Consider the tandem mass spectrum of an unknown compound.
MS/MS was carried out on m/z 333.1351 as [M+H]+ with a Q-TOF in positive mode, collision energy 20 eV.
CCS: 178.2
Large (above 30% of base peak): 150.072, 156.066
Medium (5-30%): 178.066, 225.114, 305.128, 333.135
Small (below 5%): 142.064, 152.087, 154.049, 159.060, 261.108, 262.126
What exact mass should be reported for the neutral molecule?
332.1285
m/z 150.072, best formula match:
C9H9FN+
Based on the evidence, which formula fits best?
C16H17FN4O3
Suggested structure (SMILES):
n1nn(C2COCC2O)cc1C(=O)N1CCc2cc(F)ccc2C1
Putative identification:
(3S,4R)-4-[4-(6-fluoro-1,2,3,4-tetrahydroisoquinoline-2-carbonyl)-1H-1,2,3-triazol-1-yl]oxolan-3-ol
